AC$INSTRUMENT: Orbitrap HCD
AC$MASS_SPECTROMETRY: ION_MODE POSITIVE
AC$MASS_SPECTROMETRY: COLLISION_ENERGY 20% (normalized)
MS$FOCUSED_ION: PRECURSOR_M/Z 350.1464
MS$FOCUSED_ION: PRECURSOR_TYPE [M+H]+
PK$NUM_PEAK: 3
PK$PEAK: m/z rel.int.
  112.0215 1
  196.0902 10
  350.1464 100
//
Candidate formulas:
C16H23N5S2 (-1.0 ppm), C11H15F4N9 (+1.3 ppm), C17H29Cl2NS (-1.9 ppm); 30 CHNOPSFCl formulas within 5 ppm
From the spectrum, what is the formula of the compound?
C16H23N5S2
Fragment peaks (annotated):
196.0902 C9H14N3S+
Ring/double-bond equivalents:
8
Putative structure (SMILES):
CCc1cc(N2CCN(Cc3csc(C)n3)CC2)nc(SC)n1
